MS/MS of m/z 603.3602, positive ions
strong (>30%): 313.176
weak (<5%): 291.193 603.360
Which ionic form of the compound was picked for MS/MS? [2M+Na]+
Suggest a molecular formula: C14H22N6O
MS2 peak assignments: 313.176 C14H22N6NaO+
Count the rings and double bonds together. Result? 7
MS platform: Bruker timsTOF Pro 2
CE: stepped 20/40/60 eV
CCS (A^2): 243.1
